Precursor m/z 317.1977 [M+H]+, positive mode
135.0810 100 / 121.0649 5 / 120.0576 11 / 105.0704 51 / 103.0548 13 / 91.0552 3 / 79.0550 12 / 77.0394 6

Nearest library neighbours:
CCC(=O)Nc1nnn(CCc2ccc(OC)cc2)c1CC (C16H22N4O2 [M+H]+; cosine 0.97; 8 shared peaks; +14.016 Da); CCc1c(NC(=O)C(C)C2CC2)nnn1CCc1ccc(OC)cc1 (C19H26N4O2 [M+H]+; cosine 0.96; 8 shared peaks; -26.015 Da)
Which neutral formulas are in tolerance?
C17H24N4O2 (+1.6 ppm), C17H32OS2 (+3.1 ppm), C12H24F4N4O (+5.7 ppm), C15H23F3N4 (+9.3 ppm); 18 CHNOPSFCl formulas within 10 ppm
Chemical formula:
C17H24N4O2
What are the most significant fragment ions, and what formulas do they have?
135.0810 C9H11O+; 120.0576 C6H6N3+; 105.0704 C8H9+; 103.0548 C8H7+; 79.0550 C6H7+
Name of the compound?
N-{5-ethyl-1-[2-(4-methoxyphenyl)ethyl]-1H-1,2,3-triazol-4-yl}butanamide
Give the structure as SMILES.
CCCC(=O)Nc1nnn(CCc2ccc(OC)cc2)c1CC
Instrument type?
Bruker timsTOF Pro 2
Which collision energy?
40 eV
Collision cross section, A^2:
178.2
